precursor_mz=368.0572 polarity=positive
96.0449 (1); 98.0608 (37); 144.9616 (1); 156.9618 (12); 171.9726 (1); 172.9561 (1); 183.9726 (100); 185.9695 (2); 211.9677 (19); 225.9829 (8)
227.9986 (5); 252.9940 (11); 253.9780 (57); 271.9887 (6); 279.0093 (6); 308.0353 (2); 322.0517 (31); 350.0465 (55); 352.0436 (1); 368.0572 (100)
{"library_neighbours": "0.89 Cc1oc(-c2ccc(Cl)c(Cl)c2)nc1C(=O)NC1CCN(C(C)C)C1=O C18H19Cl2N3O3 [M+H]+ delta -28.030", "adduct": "[M+H]+", "formula": "C16H15Cl2N3O3", "precursor_ion": "C16H16Cl2N3O3+", "neutral_losses": "H2O (water) to 350.0465", "smiles": "Cc1oc(-c2ccc(Cl)c(Cl)c2)nc1C(=O)NC1CCN(C)C1=O", "instrument": "Bruker timsTOF Pro 2", "collision_energy": "20/40/60 eV combined", "ccs": "188.8"}
